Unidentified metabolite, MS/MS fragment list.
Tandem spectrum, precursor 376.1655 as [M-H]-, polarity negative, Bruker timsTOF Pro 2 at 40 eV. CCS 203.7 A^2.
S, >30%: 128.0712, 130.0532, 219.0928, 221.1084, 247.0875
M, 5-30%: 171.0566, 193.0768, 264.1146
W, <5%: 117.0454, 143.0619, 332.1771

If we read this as [M-H]-, the neutral should be 376.1655 + 1.0073 = 377.1728 Da.
We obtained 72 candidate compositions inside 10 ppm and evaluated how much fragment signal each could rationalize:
C15H20FN9O2 +1.0 ppm, 100%
C12H21F2N9O3 -2.0 ppm, 98%
C22H23N3O3 -3.1 ppm, 100%
C18H19N9O +4.0 ppm, 99%
Fragment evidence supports C22H23N3O3 and C15H20FN9O2 equally; accepted formula C22H23N3O3 at -3.1 ppm with RDBE 13.
Formulas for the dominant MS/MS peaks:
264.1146 C16H14N3O-, loss of C6H8O2
247.0875 C16H11N2O-, loss of C6H11NO2
221.1084 C15H13N2-, loss of C7H9NO3
219.0928 C15H11N2-, loss of C7H11NO3
193.0768 C13H9N2-, loss of C9H13NO3
171.0566 C10H7N2O-, loss of C12H15NO2
130.0532 C8H6N2-, loss of C14H16NO3
128.0712 C6H10NO2-, loss of C16H12N2O
117.0454 C7H5N2-, loss of C15H17NO3
Correct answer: CC1(C(=O)O)CCN(C(=O)CCc2nc3ccccc3n2-c2ccccc2)C1 with formula C22H23N3O3
